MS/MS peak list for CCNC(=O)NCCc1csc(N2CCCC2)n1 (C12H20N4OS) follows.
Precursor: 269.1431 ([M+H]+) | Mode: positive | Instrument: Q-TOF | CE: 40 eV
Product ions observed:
85.0119 : 10
139.0334 : 9 (C6H7N2S+)
168.0722 : 3 (C8H12N2S+)
169.0802 : 9 (C8H13N2S+)
179.0644 : 2 (C9H11N2S+)
181.0799 : 100 (C9H13N2S+)
224.0858 : 8 (C10H14N3OS+)
